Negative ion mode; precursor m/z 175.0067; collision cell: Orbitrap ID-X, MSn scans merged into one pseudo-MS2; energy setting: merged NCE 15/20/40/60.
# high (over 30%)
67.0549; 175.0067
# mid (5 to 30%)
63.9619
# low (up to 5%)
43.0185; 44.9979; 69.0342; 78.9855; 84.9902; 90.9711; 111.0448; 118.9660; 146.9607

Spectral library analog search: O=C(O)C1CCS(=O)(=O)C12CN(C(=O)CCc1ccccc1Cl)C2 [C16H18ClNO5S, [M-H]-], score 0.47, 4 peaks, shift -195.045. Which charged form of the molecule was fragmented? [M-H]-. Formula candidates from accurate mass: C9H5ClN2 (-0.8 ppm), C6H8O4S (-2.0 ppm), C4H2F2N4O2 (-3.4 ppm). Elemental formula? C6H8O4S. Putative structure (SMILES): O=C(O)C1C2CS(=O)(=O)CC21.
